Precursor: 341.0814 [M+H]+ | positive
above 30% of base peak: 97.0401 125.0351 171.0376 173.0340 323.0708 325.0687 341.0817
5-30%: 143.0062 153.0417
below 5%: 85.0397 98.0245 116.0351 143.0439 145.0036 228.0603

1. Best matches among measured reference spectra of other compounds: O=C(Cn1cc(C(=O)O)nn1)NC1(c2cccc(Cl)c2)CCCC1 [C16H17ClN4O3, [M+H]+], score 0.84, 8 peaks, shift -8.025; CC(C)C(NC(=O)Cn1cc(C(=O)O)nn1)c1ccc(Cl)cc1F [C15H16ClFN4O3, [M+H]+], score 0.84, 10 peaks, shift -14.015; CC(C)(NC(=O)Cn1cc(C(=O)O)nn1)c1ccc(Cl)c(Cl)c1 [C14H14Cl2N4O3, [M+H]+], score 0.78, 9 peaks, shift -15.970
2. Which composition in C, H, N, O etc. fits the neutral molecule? C14H14ClFN4O3
3. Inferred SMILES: CC(C)(NC(=O)Cn1cc(C(=O)O)nn1)c1cccc(Cl)c1F
4. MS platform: Bruker timsTOF Pro 2
5. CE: 20 eV
6. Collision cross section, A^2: 175.1
